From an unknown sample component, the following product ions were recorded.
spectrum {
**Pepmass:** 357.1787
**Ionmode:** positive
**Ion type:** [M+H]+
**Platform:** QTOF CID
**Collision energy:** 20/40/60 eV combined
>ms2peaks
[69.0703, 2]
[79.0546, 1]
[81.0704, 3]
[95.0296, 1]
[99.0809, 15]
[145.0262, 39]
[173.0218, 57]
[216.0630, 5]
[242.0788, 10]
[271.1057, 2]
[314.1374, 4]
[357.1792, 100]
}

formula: C18H23F3N2O2
groups: amide, tertiary amine, benzene ring, piperazine, trifluoromethyl
smiles: O=C(c1ccc(C(F)(F)F)cc1)N1CCN(CC2CCOCC2)CC1
